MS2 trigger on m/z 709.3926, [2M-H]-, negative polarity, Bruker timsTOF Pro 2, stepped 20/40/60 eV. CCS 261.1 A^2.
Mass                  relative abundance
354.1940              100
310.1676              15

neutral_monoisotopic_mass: 355.2008
What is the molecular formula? C19H25N5O2
Major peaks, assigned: 354.1940 C19H24N5O2-, 310.1676 C17H20N5O-
Functional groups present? amide, imidazole, pyrazole
Q: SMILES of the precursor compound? CC1Cc2c(C(=O)N3CCc4c(ncn4C4CCC4)C3)n[nH]c2C(C)O1
